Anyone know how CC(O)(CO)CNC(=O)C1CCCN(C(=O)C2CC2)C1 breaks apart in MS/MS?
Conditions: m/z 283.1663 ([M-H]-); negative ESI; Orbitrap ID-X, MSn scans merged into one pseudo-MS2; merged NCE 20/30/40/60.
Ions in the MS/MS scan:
#m/z (Th) | Abund | annotation
283.1655 | 1000 | C14H23N2O4-
186.1132 | 418 | C9H16NO3-
112.0768 | 378 | C6H10NO-
73.0293 | 183 | C3H5O2-
209.1294 | 165 | C11H17N2O2-
84.0451 | 137 | C4H6NO-
198.1130 | 126 | C10H16NO3-
98.0610 | 124 | C5H8NO-
